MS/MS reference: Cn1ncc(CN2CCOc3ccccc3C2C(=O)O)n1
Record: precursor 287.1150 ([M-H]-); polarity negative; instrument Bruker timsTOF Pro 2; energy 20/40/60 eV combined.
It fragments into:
67.031:3 81.034:9 96.057:100 119.050:3 146.060:17
Ion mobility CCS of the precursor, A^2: 170.3
